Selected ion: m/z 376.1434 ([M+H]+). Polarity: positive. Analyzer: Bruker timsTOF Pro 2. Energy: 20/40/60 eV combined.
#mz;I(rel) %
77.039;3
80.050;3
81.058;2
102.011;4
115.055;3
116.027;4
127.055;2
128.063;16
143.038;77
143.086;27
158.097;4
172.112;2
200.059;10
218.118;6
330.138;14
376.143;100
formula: C19H22ClN3O3
fragments: 330.138 C18H21ClN3O+; 218.118 C13H16NO2+; 200.059 C8H11ClN3O+; 158.097 C11H12N+; 143.086 C11H11+; 143.038 C6H8ClN2+; 128.063 C10H8+; 115.055 C9H7+
diagnostic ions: 77.039 = phenyl
groups: carboxylic acid; amide; benzene ring; piperidine; pyrazole; aryl chloride
smiles: Cc1nn(CC(=O)N2CCC(C(=O)O)(c3ccccc3)CC2)c(C)c1Cl
